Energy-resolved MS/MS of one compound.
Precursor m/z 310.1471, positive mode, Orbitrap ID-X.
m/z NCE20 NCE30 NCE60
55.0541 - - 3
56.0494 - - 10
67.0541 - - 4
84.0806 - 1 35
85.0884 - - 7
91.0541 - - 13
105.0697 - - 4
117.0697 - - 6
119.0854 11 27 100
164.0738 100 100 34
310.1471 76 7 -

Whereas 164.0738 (C6H14NO2S+) is the most intense fragment under gentle conditions, 119.0854 (C9H11+) prevails under harsh ones.
ADDUCT: [M+H]+
FORMULA: C16H23NO3S
SMILES: CCc1cccc(CC(=O)N2CCC(CS(C)(=O)=O)C2)c1
